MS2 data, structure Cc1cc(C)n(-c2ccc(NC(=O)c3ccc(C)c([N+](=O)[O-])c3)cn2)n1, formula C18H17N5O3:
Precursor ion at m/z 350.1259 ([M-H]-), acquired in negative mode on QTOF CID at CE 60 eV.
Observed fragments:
{"mzs": [332.120, 302.101, 213.075, 172.053, 169.039, 118.030, 116.017, 115.031, 106.043, 105.034, 95.062, 93.044, 91.020],
 "intensities": [4, 5, 3, 4, 3, 23, 7, 4, 100, 2, 6, 3, 15],
 "assignment": ["C18H14N5O2-", "", "", "", "", "C7H4NO-", "C7H2NO-", "C7H3N2-", "", "", "C5H7N2-", "", ""]}
CCS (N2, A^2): 192.5
